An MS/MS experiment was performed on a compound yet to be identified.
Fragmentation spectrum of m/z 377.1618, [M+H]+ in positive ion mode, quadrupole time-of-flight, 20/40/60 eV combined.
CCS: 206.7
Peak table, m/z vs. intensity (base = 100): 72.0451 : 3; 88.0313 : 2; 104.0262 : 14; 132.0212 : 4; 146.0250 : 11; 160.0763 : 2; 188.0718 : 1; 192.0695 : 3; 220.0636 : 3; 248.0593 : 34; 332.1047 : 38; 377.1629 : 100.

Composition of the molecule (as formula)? C21H20N4O3
Identify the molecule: 4-{5-[4-(cyclopropylcarbamoyl)phenyl]-1,2,4-oxadiazol-3-yl}-N,N-dimethylbenzamide
Inferred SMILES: CN(C)C(=O)c1ccc(-c2noc(-c3ccc(C(=O)NC4CC4)cc3)n2)cc1
